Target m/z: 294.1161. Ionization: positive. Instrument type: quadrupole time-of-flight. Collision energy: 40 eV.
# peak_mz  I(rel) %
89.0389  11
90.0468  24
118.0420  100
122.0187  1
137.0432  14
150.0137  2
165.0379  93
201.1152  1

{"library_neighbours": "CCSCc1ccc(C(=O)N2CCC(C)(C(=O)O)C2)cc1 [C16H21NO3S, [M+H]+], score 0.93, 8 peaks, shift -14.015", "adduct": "[M+H]+", "candidate_formulas": "C15H19NO3S (+0.9 ppm), C15H17ClFN3 (-2.3 ppm), C12H20FNO4S (-3.0 ppm), C7H15F4N5O3 (-7.8 ppm); 26 CHNOPSFCl formulas within 10 ppm", "formula": "C15H19NO3S", "fragments": "165.0379 C9H9OS+, 137.0432 C8H9S+, 118.0420 C8H6O+, 90.0468 C7H6+, 89.0389 C7H5+", "groups": "carboxylic acid, amide, thioether, benzene ring, pyrrolidine", "smiles": "CSCc1ccc(C(=O)N2CCC(C)(C(=O)O)C2)cc1"}
